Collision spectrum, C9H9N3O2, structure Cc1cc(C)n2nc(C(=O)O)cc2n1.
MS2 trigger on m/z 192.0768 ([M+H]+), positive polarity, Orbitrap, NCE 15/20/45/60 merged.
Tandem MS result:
strong (>30%): 192.077 [C9H10N3O2+]
medium (5-30%): 53.038 67.029 78.033 80.049 81.044 174.066 [C9H8N3O+]
weak (<5%): 42.034 51.023 54.034 119.060 148.087 [C8H10N3+]
